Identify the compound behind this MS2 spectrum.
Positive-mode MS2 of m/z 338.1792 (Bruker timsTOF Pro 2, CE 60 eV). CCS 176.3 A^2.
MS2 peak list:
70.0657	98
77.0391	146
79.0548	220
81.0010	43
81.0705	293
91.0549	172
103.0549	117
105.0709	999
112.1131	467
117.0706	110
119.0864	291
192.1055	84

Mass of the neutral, [M+H]+ basis: 338.1792 - 1.0073 = 337.1719 Da
Searched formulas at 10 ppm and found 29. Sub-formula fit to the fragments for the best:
C18H25ClFN3 -0.5 ppm, 100%
C16H21F2N5O +1.5 ppm, 100%
C18H27NO3S +2.3 ppm, 100%
C19H20FN5 +4.9 ppm, 100%
C18H27NO3S or C19H20FN5? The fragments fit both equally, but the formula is C18H27NO3S (+2.3 ppm, RDBE 6).
Peak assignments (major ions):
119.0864 C9H11+, loss of C9H17NO3S
117.0706 C9H9+, loss of C9H19NO3S
112.1131 C7H14N+, loss of C11H14O3S
105.0709 C8H9+, loss of C10H19NO3S
103.0549 C8H7+, loss of C10H21NO3S
91.0549 C7H7+, loss of C11H21NO3S; benzyl/tropylium
81.0705 C6H9+, loss of C12H19NO3S
79.0548 C6H7+, loss of C12H21NO3S
77.0391 C6H5+, loss of C12H23NO3S; phenyl
Portions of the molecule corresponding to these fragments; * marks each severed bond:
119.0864 *CCc1ccc(C)cc1
117.0706 *CCc1ccc(C)cc1
112.1131 *C1CCCCC1N(*)C
105.0709 *Cc1ccc(C)cc1
Record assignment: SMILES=Cc1ccc(CCC(=O)N(C)C2CCCCC2S(C)(=O)=O)cc1; formula=C18H27NO3S
